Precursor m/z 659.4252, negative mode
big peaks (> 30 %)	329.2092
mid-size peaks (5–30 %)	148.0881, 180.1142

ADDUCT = [2M-H]-
FORMULA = C17H26N6O
PRECURSOR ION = C34H51N12O2-
RDBE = 8
GROUPS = amide; piperidine; pyrazole
SMILES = Cc1nc(C2CCCCN2C(=O)c2cn(C(C)(C)C)nc2C)n[nH]1
NAME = 1-(1-tert-butyl-3-methyl-1H-pyrazole-4-carbonyl)-2-(5-methyl-1H-1,2,4-triazol-3-yl)piperidine
INSTRUMENT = Bruker timsTOF Pro 2
COLLISION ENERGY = 60 eV
CCS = 263.9
